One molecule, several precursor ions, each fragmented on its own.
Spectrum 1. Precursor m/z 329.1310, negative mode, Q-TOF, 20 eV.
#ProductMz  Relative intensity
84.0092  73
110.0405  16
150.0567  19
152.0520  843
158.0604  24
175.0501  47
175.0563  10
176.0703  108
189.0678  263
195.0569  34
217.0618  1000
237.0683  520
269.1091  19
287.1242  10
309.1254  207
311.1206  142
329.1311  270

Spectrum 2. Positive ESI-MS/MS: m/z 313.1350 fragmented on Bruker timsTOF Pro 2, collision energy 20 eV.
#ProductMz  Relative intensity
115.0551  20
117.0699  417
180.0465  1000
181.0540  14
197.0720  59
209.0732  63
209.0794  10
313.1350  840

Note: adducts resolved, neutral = 330.1383 from 329.1310 as [M-H]-, 330.1383 from 313.1350 as [M+H-H2O]+.
1. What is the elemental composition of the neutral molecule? C18H19FN2O3
2. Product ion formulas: from the [M-H]- precursor, 311.1206 C18H16FN2O2-; 309.1254 C18H17N2O3-; 237.0683 C11H10FN2O3-; 217.0618 C11H9N2O3-; 152.0520 C8H7FNO-
3. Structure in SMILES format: CC(=O)Nc1ccc(F)c(C(=O)NCC(O)Cc2ccccc2)c1
